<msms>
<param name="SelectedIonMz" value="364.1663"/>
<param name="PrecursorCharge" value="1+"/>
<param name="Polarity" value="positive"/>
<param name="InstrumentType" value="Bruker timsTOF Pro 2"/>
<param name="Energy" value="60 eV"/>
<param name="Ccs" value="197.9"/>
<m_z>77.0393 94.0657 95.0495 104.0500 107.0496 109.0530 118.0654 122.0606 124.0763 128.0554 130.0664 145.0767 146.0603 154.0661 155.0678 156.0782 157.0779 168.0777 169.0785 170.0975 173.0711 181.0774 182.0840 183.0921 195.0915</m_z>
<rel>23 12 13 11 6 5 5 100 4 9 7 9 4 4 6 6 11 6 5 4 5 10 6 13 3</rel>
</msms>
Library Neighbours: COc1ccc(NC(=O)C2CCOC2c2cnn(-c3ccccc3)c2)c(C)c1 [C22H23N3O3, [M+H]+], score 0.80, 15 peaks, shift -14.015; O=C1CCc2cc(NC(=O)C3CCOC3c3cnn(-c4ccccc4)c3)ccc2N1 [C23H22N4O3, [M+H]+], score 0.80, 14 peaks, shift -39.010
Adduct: [M+H]+
Formula: C21H21N3O3
Precursor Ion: C21H22N3O3+
Fragments: 122.0606 C7H8NO+; 95.0495 C6H7O+; 77.0393 C6H5+
Rdbe: 13
Smiles: Cc1cc(NC(=O)C2CCOC2c2cnn(-c3ccccc3)c2)ccc1O
